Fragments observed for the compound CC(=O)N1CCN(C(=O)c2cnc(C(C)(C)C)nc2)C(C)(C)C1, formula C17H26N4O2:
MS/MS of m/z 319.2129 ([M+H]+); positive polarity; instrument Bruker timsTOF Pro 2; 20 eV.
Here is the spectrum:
above 30% of base peak: 206.129, 277.203, 319.214 | 5-30%: 114.092, 259.192, 301.203
CCS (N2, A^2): 183.0
